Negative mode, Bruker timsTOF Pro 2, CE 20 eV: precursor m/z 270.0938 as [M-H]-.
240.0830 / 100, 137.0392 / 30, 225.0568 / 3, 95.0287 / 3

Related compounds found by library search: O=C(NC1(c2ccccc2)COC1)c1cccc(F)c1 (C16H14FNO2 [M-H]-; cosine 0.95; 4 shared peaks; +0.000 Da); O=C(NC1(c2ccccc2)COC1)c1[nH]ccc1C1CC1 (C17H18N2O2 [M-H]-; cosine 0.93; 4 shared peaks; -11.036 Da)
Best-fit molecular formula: C16H14FNO2
Interpreted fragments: 240.0830 C15H11FNO-
Structure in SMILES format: O=C(NC1(c2ccccc2)COC1)c1ccc(F)cc1
Name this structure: 4-fluoro-N-(3-phenyloxetan-3-yl)benzamide
